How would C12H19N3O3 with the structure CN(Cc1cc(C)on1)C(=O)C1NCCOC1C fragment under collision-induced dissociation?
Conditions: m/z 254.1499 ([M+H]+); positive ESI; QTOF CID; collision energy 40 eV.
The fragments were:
| Mass | I | ion |
| :--- | :--- | :--- |
| 72.082 | 0.062 | C4H10N+ |
| 80.050 | 0.038 | C5H6N+ |
| 82.066 | 0.169 | C5H8N+ |
| 84.045 | 0.039 | C4H6NO+ |
| 100.076 | 1.000 | C5H10NO+ |
| 127.087 | 0.142 | C6H11N2O+ |
CCS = 155.6
